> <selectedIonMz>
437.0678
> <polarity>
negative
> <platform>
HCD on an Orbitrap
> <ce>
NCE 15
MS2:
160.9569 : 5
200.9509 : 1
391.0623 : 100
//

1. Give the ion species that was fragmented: [M+HCOO]-
2. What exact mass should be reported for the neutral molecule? 392.0694
3. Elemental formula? C19H18Cl2N2O3
4. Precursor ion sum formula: C20H19Cl2N2O5-
5. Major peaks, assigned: 391.0623 C19H17Cl2N2O3-; 160.9569 C6H3Cl2O-
6. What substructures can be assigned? amide, lactam, benzene ring, aryl chloride
7. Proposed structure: O=C(COc1ccc(Cl)cc1Cl)Nc1cccc(N2CCCCC2=O)c1
